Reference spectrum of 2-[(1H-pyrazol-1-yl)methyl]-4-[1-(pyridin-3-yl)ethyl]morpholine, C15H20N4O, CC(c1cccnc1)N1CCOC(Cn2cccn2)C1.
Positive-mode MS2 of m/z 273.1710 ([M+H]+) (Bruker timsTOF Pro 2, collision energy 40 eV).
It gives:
[77.040,0.052] C6H5+;
[78.035,0.084] C5H4N+;
[79.055,0.046];
[80.051,0.021] C5H6N+;
[100.077,0.090] C5H10NO+;
[106.066,1.000] C7H8N+;
[108.081,0.087] C7H10N+;
[125.072,0.080] C6H9N2O+;
[168.114,0.128] C8H14N3O+
